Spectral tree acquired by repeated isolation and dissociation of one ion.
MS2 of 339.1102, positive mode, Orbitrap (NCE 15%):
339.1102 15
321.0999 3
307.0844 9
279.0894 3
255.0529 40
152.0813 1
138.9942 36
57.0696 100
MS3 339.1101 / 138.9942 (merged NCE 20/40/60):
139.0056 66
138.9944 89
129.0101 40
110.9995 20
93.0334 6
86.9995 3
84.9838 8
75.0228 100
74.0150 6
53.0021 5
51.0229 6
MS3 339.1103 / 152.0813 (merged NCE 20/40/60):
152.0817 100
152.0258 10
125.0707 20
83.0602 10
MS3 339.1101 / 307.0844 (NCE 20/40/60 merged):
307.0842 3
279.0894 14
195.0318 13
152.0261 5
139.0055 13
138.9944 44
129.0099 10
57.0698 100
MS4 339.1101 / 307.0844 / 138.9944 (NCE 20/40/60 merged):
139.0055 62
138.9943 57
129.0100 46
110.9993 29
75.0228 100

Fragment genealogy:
C16H20ClN2O4+, minus C9H16N2O3 gives C7H4ClO+
C16H20ClN2O4+, minus CH4O gives C15H16ClN2O3+, minus C8H12N2O2 gives C7H4ClO+
Adduct	[M+H]+
Formula	C16H19ClN2O4
Smiles	COC(=O)C1=NN(C(=O)c2cccc(Cl)c2)C(O)(C(C)(C)C)C1
